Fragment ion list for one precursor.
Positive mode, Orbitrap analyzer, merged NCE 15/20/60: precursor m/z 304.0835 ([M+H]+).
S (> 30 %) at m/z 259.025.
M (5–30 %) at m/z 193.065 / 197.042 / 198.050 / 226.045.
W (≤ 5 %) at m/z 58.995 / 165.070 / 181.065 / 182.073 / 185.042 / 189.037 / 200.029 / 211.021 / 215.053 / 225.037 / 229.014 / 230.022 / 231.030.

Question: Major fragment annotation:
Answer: 259.025 C14H11OS2+; 226.045 C14H10OS+; 197.042 C13H9S+
Question: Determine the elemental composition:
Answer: C16H17NOS2
Question: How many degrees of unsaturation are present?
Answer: 9
Question: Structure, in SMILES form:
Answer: Cc1sc(CN(C)C)c2c1C(=O)c1ccccc1CS2
